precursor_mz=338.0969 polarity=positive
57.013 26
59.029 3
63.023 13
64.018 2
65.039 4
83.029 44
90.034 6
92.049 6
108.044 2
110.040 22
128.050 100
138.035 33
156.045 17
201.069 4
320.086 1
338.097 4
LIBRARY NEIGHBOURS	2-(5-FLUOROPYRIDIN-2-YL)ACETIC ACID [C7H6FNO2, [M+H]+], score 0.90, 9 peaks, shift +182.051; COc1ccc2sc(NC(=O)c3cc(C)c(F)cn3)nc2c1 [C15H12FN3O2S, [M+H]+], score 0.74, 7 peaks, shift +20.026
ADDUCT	[M+H]+
CANDIDATE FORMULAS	C15H16FN3O3S (-0.1 ppm), C13H18F3N3S2 (+0.6 ppm), C17H20ClNO2S (-2.1 ppm); 41 CHNOPSFCl formulas within 5 ppm
FORMULA	C15H16FN3O3S
FRAGMENTS	138.035 C7H5FNO+, 110.040 C6H5FN+, 92.049 C6H6N+, 90.034 C6H4N+, 63.023 C5H3+
GROUPS	amide; sulfonamide; benzene ring; pyridine; aryl fluoride
SMILES	CN(C)S(=O)(=O)c1cccc(NC(=O)Cc2ccc(F)cn2)c1
INSTRUMENT	Orbitrap ID-X, MSn scans merged into one pseudo-MS2
COLLISION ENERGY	merged NCE 20/30/40/60
